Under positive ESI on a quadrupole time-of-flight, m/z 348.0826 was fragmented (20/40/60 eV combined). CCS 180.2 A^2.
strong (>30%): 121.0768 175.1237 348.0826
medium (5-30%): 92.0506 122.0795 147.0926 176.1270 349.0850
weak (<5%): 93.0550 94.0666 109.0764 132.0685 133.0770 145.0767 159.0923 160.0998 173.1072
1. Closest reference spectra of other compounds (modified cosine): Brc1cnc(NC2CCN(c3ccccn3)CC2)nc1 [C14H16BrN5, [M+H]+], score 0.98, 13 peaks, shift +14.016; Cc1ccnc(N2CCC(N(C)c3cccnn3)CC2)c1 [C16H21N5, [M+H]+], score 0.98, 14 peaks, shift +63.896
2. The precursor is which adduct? [M+H]+
3. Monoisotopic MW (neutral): 347.0746
4. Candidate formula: C15H18BrN5
5. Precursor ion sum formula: C15H19BrN5+
6. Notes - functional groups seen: pyridine, piperidine, pyrimidine, aryl bromide
7. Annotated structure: Cc1ccc(N2CCC(Nc3ncc(Br)cn3)CC2)nc1
